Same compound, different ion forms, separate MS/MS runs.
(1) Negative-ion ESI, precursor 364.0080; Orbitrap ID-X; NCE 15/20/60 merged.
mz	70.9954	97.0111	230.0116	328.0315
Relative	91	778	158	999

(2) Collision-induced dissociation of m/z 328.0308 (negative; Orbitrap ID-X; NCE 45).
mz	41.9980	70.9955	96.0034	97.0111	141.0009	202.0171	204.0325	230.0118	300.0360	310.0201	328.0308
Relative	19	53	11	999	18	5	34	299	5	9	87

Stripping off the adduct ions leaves 329.0386 from 364.0080 as [M+Cl]-, 329.0381 from 328.0308 as [M-H]-.
Give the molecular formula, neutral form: C16H12ClN3OS. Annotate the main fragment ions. from the [M-H]- precursor, 230.0118 C11H5ClN3O-, 204.0325 C10H7ClN3-, 97.0111 C5H5S-. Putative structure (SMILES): Cc1ccsc1C(=O)Nc1cnc(-c2ccc(Cl)cc2)nc1.
